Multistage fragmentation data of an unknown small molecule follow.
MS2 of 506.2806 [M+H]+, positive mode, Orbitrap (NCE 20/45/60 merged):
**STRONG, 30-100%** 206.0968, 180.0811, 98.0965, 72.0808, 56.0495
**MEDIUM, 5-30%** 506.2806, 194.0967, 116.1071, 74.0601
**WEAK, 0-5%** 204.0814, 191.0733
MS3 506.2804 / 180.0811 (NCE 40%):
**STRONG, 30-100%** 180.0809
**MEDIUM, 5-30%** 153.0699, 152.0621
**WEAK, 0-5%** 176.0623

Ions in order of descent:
C33H36N3O2+, minus C20H26N2O2 gives C13H10N+
{"formula": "C33H35N3O2", "smiles": "CC(C)NCC(O)COC(Cn1c2ccccc2c2ccccc21)Cn1c2ccccc2c2ccccc21"}
